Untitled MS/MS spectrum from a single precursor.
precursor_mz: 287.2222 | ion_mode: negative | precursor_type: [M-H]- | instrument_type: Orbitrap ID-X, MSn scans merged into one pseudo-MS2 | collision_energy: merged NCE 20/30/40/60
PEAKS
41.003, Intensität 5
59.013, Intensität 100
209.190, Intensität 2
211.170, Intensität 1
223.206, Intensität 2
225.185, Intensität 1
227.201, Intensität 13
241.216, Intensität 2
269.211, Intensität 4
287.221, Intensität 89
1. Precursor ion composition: C16H31O4-
2. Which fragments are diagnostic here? 59.013 = acetate or sugar cross-ring ion
3. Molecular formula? C16H32O4
4. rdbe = 1
5. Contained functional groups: carboxylic acid; alcohol; long alkyl chain
6. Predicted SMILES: CC(O)CCCCCCCCCCCC(O)CC(=O)O
7. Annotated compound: 3,15-dihydroxyhexadecanoic acid
